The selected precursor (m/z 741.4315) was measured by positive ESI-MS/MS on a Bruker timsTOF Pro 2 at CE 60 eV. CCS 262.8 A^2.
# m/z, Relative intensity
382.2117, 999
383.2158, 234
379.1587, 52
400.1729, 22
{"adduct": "[2M+Na]+", "formula": "C20H29N3O3", "smiles": "CCOC1CC(N(C)C(=O)CNC(=O)c2cccnc2)C12CCCCC2"}
